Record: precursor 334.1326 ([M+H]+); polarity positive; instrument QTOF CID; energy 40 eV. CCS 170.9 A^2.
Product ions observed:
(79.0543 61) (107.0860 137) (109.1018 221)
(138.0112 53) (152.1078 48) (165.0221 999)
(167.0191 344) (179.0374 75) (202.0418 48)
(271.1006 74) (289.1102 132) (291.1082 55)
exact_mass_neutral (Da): 333.1244. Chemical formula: C17H20ClN3O2. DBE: 9. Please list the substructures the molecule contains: amide; aniline nitrogen; nitrile; benzene ring; piperidine; aryl chloride. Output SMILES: C1CC(C(N)=O)OC1C1CCN(c2ccc(Cl)cc2C#N)CC1.
